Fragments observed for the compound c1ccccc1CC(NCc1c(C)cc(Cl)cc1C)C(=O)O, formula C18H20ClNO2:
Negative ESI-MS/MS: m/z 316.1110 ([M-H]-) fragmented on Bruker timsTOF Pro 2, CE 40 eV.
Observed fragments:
peaks = [(103.056, 100, "C8H7-"), (153.048, 77, "C9H10Cl-"), (147.046, 76, "C9H7O2-"), (164.072, 51, "C9H10NO2-"), (118.066, 24, "C8H8N-"), (180.059, 10, "C10H11ClN-"), (178.043, 6, "C10H9ClN-"), (91.055, 6, "C7H7-"), (132.082, 5, "C9H10N-"), (164.027, 5, "C9H7ClN-"), (224.049, 4, "C11H11ClNO2-"), (139.033, 3, "C8H8Cl-"), (72.009, 3, "C2H2NO2-"), (146.063, 3, "C9H8NO-")]
